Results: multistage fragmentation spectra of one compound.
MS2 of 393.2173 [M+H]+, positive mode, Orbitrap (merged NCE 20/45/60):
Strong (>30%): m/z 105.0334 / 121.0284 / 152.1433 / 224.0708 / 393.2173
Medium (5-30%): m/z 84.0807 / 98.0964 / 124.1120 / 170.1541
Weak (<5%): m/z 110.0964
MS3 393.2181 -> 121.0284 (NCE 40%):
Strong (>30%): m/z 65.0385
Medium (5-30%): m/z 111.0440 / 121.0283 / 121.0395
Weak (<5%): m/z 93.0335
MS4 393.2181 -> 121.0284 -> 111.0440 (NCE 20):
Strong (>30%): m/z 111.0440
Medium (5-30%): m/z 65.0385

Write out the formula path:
C24H29N2O3+ -(C17H24N2O)-> C7H5O2+
Anyone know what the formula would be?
C24H28N2O3
Translate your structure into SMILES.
O=C(Nc1ccc(C(=O)OCC2CCCN3CCCCC23)cc1)c1ccccc1
